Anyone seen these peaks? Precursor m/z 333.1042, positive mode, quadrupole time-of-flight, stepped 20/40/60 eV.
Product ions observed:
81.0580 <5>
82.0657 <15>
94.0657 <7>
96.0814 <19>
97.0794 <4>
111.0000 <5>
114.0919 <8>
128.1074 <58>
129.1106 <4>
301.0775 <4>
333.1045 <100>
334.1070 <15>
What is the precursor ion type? [M+H]+
What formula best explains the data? C14H21ClN2O3S
Structure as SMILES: COC1CC(CN(C)S(=O)(=O)c2cccc(Cl)c2)N(C)C1
